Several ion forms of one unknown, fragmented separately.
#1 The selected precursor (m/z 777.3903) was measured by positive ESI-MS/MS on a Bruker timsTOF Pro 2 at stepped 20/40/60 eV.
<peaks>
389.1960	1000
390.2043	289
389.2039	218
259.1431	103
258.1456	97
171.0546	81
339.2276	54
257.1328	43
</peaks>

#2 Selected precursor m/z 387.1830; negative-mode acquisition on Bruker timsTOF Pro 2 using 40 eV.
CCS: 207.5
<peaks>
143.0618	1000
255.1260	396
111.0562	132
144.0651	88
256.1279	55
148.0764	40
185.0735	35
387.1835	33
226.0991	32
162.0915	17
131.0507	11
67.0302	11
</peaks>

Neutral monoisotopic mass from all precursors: 388.1915 from 777.3903 as [2M+H]+; 388.1903 from 387.1830 as [M-H]-.
Which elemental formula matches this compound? C23H24N4O2. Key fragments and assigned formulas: from the [M-H]- precursor, 255.1260 C14H15N4O-; 185.0735 C11H9N2O-; 148.0764 C9H10NO-; 143.0618 C9H7N2-; 111.0562 C5H7N2O-. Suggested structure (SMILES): O=C(NC1CCN(C(=O)CCc2ccccc2)C1)c1ccc(-n2ccnc2)cc1.
